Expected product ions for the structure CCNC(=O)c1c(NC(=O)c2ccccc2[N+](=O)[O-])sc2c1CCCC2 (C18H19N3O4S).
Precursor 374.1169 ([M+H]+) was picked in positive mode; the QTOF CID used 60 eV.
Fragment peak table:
179.041; 60 / 151.010; 223 / 150.020; 69 / 146.061; 34 / 134.024; 153 / 104.026; 999 / 78.035; 32 / 76.032; 145
Collision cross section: 186.4
